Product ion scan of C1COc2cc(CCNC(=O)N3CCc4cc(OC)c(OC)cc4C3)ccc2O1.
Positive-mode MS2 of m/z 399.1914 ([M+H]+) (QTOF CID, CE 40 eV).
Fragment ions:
162.092:17[C10H12NO+] 163.076:16[C10H11O2+] 165.092:100[C10H13O2+] 177.092:18[C11H13O2+] 189.079:31[C11H11NO2+] 194.118:28[C11H16NO2+] 205.075:47 220.098:65[C12H14NO3+]
CCS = 195.4
